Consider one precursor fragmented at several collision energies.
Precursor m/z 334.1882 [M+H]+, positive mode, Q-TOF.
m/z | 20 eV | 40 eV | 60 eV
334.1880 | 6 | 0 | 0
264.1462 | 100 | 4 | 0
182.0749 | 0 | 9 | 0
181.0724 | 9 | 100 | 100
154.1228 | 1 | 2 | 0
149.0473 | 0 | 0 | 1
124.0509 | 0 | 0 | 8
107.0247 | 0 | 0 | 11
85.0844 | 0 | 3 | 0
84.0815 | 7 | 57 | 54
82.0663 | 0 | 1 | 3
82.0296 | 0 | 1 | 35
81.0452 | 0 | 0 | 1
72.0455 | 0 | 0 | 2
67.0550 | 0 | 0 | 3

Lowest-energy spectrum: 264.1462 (C12H18N5O2+) on top. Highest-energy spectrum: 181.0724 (C7H9N4O2+) on top.
{"fragments": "264.1462 C12H18N5O2+; 181.0724 C7H9N4O2+; 107.0247 C5H3N2O+; 84.0815 C5H10N+; 82.0296 C4H4NO+", "formula": "C16H23N5O3", "smiles": "CC(C)C(=O)N1CCC(Nc2c(C#N)c(=O)n(C)c(=O)n2C)CC1"}
